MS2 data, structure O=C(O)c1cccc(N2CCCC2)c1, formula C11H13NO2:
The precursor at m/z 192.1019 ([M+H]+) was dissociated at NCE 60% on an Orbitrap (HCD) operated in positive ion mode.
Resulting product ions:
55.0541 6 C4H7+
65.0383 14
77.0382 6 C6H5+
78.0464 6 C6H6+
79.0538 17 C6H7+
95.0489 13 C6H7O+
104.0493 21 C7H6N+
106.0648 11 C7H8N+
118.0648 15 C8H8N+
132.0444 7 C8H6NO+
150.0549 100 C8H8NO2+
